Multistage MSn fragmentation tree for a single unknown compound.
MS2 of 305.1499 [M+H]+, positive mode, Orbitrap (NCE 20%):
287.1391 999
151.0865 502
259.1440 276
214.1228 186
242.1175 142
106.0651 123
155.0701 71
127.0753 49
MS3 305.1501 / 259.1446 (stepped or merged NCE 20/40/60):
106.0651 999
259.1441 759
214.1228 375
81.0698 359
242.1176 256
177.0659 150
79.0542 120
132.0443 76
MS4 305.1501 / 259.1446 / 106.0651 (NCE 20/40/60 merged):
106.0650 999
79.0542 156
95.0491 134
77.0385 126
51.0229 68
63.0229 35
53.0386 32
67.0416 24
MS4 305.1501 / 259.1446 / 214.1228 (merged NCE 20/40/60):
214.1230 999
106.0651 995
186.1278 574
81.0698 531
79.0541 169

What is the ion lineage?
C16H21N2O4+, minus CH2O2 gives C15H19N2O2+, minus C8H11NO2 gives C7H8N+
C16H21N2O4+, minus CH2O2 gives C15H19N2O2+, minus CH3NO gives C14H16NO+
Which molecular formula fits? C16H20N2O4. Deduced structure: NC(=O)Cc1ccc(NC(=O)C2CCCC(C(=O)O)C2)cc1.
